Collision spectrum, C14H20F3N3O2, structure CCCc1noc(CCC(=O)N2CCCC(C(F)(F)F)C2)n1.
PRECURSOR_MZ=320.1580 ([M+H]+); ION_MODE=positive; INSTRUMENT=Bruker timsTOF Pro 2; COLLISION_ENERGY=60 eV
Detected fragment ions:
68.050 | 9 <C4H6N+> / 73.045 | 9 <C4H6F+> / 77.020 | 58 <C3H3F2+> / 77.039 | 11 / 85.076 | 95 <C4H9N2+> / 86.060 | 8 <C4H8NO+> / 95.010 | 9 <C3H2F3+> / 97.045 | 100 <C6H6F+> / 109.026 | 9 <C4H4F3+> / 117.051 | 65 <C6H7F2+> / 137.058 | 20 <C6H8F3+> / 138.054 | 9 <C5H7F3N+> / 152.069 | 18 <C6H9F3N+> / 154.084 | 72 <C6H11F3N+> / 180.063 | 22 <C7H9F3NO+> / 180.100 | 19 <C8H13F3N+>
CCS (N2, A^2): 169.2
